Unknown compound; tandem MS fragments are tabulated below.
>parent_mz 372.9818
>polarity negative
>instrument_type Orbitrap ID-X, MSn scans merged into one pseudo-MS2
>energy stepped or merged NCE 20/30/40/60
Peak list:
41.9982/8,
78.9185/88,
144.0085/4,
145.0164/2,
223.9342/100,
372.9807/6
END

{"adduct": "[M-H]-", "neutral_mass": "373.9902", "precursor_ion": "C16H10BrN2O4-", "fragments": "223.9342 C8H3BrNO2-; 144.0085 C8H2NO2-; 78.9185 Br-; 41.9982 CNO-", "diagnostic_ions": "78.9185 = bromide, 41.9982 = cyanate", "formula": "C16H11BrN2O4", "rdbe": "12", "class": "Isoindolines", "groups": "amide; imide; methoxy; benzene ring; aryl bromide", "smiles": "COc1cccc(C(=O)NN2C(=O)c3ccc(Br)cc3C2=O)c1"}
